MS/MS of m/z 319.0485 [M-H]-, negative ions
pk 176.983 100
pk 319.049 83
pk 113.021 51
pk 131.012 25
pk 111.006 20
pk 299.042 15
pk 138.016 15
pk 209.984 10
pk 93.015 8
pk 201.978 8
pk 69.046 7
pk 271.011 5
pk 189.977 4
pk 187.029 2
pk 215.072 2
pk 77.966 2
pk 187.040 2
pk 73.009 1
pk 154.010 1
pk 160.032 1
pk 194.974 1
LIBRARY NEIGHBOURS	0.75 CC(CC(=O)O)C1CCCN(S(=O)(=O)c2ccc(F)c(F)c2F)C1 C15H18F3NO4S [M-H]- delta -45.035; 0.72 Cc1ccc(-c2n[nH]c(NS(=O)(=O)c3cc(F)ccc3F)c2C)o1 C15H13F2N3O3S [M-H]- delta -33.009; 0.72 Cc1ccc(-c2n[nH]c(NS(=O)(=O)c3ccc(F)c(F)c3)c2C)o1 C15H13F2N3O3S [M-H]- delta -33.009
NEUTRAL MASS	320.0555
FORMULA	C11H11F3N4O2S
PRECURSOR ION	C11H10F3N4O2S-
FRAGMENTS	299.042 C11H9F2N4O2S-; 271.011 C9H5F2N4O2S-; 209.984 C6H3F3NO2S-; 201.978 C7H2F2NO2S-; 176.983 C6H3F2O2S-; 131.012 C6H2F3-; 113.021 C6H3F2-; 93.015 C6H2F-
SMILES	CCn1cnnc1CNS(=O)(=O)c1ccc(F)c(F)c1F
INSTRUMENT	Bruker timsTOF Pro 2
COLLISION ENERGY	stepped 20/40/60 eV
CCS	162.9
